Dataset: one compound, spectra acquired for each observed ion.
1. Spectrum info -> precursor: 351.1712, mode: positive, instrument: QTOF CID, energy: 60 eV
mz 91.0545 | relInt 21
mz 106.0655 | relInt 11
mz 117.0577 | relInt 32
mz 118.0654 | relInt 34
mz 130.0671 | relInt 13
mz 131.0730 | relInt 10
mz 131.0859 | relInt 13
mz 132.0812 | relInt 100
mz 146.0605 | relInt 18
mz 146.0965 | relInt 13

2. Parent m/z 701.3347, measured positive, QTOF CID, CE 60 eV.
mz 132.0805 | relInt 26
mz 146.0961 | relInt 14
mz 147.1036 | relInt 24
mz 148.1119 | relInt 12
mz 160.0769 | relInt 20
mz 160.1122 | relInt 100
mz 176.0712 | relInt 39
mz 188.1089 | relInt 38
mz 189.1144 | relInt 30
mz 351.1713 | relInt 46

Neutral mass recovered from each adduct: 350.1639 from 351.1712 as [M+H]+; 350.1637 from 701.3347 as [2M+H]+.
FORMULA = C21H22N2O3
FRAGMENTS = from the [M+H]+ precursor, 146.0605 C9H8NO+, 132.0812 C9H10N+, 118.0654 C8H8N+, 117.0577 C8H7N+, 91.0545 C7H7+
SMILES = c12ccccc1N(C(=O)COc1ccc3c(c1)NC(=O)CC3)C(C)CC2
